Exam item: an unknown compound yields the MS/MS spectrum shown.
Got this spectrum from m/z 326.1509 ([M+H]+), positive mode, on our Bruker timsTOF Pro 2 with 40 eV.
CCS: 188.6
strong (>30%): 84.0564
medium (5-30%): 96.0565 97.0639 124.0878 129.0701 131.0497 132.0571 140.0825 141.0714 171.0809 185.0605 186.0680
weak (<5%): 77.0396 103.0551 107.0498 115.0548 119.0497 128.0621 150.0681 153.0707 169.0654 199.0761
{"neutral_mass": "325.1426", "precursor_ion": "C18H20N3O3+", "fragments": "186.0680 C10H8N3O+; 141.0714 C11H9+; 140.0825 C6H10N3O+; 131.0497 C9H7O+; 124.0878 C6H10N3+; 97.0639 C6H9O+; 96.0565 C4H6N3+; 84.0564 C3H6N3+", "formula": "C18H19N3O3", "rdbe": "11", "groups": "alcohol, benzene ring", "smiles": "Cc1ncn(CC(O)COc2ccc(Oc3ccccc3)cc2)n1", "name": "1-(3-methyl-1H-1,2,4-triazol-1-yl)-3-(4-phenoxyphenoxy)propan-2-ol"}
